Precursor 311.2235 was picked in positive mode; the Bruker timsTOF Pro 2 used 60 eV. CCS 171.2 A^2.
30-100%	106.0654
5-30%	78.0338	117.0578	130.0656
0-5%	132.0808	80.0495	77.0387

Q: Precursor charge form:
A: [M+H]+
Q: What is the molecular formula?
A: C19H26N4
Q: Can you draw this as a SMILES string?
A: C(C1CCN(C)C1c1cccnc1)N(C)C(C)c1ccccn1
